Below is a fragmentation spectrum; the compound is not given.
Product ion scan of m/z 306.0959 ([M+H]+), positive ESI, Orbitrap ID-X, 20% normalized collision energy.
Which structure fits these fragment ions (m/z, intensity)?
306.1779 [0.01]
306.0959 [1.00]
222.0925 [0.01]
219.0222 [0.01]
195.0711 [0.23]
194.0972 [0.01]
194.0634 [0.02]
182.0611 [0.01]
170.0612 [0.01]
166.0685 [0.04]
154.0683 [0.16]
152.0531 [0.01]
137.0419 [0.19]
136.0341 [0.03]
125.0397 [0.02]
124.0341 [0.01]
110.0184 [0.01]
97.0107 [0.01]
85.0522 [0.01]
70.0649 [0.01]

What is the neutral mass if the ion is [M+H]+? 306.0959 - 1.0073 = 305.0886 Da.
Of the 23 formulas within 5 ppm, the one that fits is C16H16FNO2S (+0.1 ppm, RDBE 9).
Observed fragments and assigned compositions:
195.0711 C10H13NOS+, loss of C6H4FO
166.0685 C9H12NS+, loss of C7H5FO2
154.0683 C8H12NS+, loss of C8H5FO2
137.0419 C8H9S+, loss of C8H8FNO2
Rough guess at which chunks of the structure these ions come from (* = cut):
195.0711 *CC(=O)N1CCC(c2ccsc2)C1
154.0683 *N1CCC(c2ccsc2)C1
137.0419 *CCC(C*)c1ccsc1
Output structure O=C(COc1ccc(F)cc1)N1CCC(c2ccsc2)C1, formula C16H16FNO2S.
Spatial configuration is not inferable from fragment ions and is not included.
